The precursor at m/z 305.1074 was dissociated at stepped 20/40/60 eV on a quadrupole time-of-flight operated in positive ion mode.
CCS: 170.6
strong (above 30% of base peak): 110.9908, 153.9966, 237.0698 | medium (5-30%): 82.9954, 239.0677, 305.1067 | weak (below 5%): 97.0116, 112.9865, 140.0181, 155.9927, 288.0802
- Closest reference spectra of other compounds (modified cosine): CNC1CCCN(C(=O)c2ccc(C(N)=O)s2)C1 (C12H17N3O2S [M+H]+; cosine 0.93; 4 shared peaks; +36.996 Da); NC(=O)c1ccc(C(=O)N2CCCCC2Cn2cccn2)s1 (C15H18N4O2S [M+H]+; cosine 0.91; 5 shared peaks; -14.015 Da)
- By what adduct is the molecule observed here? [M+H]+
- Which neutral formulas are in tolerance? C14H16N4O2S (+2.4 ppm), C13H18ClFN2O3 (+3.7 ppm), C9H22FN2O4PS (-6.8 ppm); 50 CHNOPSFCl formulas within 10 ppm
- Which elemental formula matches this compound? C14H16N4O2S
- Fragment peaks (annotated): 237.0698 C11H13N2O2S+; 153.9966 C6H4NO2S+; 110.9908 C5H3OS+
- SMILES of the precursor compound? NC(=O)c1ccc(C(=O)N2CCCC2Cn2cccn2)s1
